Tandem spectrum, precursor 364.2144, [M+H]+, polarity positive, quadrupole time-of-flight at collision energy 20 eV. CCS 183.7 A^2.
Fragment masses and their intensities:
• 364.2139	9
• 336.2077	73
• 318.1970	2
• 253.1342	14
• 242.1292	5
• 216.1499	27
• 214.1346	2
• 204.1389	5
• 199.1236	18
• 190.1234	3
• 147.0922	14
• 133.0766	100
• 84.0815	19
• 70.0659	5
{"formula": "C21H25N5O", "smiles": "C#CCCC1(CCC(=O)N2CCCCC2c2nc3ccccc3n2C)N=N1"}
